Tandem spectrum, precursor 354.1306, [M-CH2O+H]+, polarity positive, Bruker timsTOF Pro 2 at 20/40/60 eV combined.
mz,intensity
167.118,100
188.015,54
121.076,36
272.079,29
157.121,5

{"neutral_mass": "383.1337", "precursor_ion": "C16H24N3O2S2+", "fragments": "167.118 C9H15N2O+; 121.076 C7H9N2+", "formula": "C17H25N3O3S2", "groups": "sulfonamide; urea; pyrrolidine; thiophene", "smiles": "O=C(NCC1CCN(S(=O)(=O)c2cccs2)C1)N1CC(CC2CC2)C1", "name": "3-(cyclopropylmethyl)-N-{[1-(thiophene-2-sulfonyl)pyrrolidin-3-yl]methyl}azetidine-1-carboxamide"}
